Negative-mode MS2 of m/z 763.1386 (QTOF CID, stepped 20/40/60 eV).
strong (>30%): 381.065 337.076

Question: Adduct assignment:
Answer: [2M-H]-
Question: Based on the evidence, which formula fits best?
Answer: C16H13F3N4O2S
